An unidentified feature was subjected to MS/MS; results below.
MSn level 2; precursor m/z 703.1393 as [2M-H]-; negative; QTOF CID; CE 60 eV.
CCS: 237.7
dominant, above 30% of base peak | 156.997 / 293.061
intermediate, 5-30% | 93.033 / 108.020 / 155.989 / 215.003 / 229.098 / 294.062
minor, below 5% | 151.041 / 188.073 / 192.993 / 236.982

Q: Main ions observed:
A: 156.997 C6H5O3S-, 93.033 C6H5O-
Q: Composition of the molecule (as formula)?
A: C15H16N2O6S
Q: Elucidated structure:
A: Cc1noc(C2CC2)c1NS(=O)(=O)c1ccc(OCC(=O)O)cc1
